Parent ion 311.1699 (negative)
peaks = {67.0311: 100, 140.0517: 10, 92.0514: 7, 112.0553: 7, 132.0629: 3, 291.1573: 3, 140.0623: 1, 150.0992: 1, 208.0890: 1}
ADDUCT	[M-H]-
FORMULA	C15H22F2N4O
FRAGMENTS	140.0517 C7H7FNO-; 132.0629 C6H8F2N-; 112.0553 C6H7FN-
NAME	N-(4,4-difluorocyclohexyl)-4-(1H-imidazol-1-yl)piperidine-1-carboxamide
SMILES	C1CC(n2ccnc2)CCN1C(=O)NC1CCC(F)(F)CC1
INSTRUMENT	Bruker timsTOF Pro 2
COLLISION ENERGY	40 eV
CCS	175.8
